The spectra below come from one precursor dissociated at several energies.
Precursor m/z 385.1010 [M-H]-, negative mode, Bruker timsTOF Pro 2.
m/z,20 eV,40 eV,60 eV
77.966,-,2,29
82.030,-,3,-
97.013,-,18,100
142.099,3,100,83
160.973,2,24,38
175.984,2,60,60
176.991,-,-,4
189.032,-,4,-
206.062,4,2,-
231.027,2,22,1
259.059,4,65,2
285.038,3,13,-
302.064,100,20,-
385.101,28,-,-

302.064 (C11H16N3O3S2-) rules the low-energy spectrum, and 97.013 (C5H5S-) rules the high-energy one.
Question: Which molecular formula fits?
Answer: C15H22N4O4S2
Question: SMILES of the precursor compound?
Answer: Cc1ccc(S(=O)(=O)N2CCN(CC(=O)NC(=O)NC3CC3)CC2)s1
